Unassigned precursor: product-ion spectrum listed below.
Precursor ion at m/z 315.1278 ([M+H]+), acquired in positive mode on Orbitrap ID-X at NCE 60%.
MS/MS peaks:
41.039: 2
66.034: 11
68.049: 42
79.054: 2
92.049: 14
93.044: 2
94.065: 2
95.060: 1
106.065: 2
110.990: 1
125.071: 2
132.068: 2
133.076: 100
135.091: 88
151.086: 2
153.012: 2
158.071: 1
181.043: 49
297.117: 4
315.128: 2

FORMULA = C16H18N4OS
NAME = 2-Cyclopropyl-6-methyl-N-(4,5,6,7-tetrahydro-1,3-benzothiazol-2-yl)pyrimidine-4-carboxamide
SMILES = Cc1cc(C(=O)Nc2nc3c(s2)CCCC3)nc(C2CC2)n1
